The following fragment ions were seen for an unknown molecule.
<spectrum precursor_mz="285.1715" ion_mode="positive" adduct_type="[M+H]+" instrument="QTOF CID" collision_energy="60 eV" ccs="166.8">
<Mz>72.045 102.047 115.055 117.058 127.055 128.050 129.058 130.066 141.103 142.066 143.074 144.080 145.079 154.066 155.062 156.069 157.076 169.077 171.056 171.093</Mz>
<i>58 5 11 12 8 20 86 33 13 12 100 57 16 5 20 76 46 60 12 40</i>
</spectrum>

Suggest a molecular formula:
C16H20N4O
Q: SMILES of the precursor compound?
CN(C)C(=O)N1CCN(c2ccnc3ccccc23)CC1
Compound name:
N,N-dimethyl-4-(quinolin-4-yl)piperazine-1-carboxamide
